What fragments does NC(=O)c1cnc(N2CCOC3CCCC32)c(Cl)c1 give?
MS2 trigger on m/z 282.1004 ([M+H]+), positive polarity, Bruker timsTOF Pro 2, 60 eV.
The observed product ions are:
99.995: 17
111.996: 48 C5H3ClN+
117.046: 17
118.053: 20 C7H6N2+
119.060: 16 C7H7N2+
127.006: 19 C5H4ClN2+
128.027: 11
153.022: 100 C7H6ClN2+
